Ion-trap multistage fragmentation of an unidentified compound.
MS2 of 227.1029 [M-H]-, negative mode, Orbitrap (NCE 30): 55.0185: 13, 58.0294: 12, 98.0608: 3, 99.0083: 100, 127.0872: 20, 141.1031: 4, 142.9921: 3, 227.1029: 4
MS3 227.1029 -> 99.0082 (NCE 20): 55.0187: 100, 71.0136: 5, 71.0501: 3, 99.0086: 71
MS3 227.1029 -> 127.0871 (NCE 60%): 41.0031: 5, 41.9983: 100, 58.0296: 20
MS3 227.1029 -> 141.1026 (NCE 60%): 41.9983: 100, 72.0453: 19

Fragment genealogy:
C10H15N2O4- -(C6H12N2O)-> C4H3O3-
C10H15N2O4- -(C4H4O3)-> C6H11N2O-
C10H15N2O4- -(C3H2O3)-> C7H13N2O-
Give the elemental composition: C10H16N2O4. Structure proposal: CC(=O)N1CCN(C(=O)CCC(=O)O)CC1. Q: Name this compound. 4-(4-acetylpiperazin-1-yl)-4-oxobutanoic acid.
